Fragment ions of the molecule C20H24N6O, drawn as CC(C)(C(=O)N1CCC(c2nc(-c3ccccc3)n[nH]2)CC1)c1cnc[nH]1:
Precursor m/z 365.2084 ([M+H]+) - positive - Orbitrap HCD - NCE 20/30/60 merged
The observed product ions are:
mz,intensity,formula
69.044,2,C3H5N2+
81.044,6,
82.065,6,C5H8N+
109.076,100,C6H9N2+
146.071,2,C8H8N3+
172.087,2,C10H10N3+
212.118,4,C13H14N3+
227.129,10,C13H15N4+
229.145,67,C13H17N4+
365.208,20,C20H25N6O+
